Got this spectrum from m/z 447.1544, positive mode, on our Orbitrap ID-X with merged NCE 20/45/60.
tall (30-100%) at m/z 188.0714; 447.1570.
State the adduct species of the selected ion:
[M+Na]+
Molecular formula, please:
C22H29ClO6
